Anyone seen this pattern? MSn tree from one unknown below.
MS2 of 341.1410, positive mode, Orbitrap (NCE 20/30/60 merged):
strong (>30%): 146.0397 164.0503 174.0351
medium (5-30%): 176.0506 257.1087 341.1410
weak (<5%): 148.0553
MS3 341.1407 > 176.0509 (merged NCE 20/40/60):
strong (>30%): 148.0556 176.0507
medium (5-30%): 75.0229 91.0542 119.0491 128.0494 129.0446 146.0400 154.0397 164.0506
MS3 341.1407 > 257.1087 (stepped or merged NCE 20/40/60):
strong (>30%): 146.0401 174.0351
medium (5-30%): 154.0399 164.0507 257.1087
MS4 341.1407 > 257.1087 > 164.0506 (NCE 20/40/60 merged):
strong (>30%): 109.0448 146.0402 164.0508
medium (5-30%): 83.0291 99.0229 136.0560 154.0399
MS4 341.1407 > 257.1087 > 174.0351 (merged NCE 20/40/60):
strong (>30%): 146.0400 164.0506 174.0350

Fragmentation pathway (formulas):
C18H18FN4O2+ -(C8H11N3O)-> C10H7FNO+
C18H18FN4O2+ -(C3H4N2O)-> C15H14FN2O+ -(C5H9N)-> C10H5FNO+
- Precursor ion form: [M+H]+
- Formula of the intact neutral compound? C18H17FN4O2
- Output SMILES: c1(F)ccc2ncc(C(=O)N3CCCCC3c3noc(C)n3)cc2c1
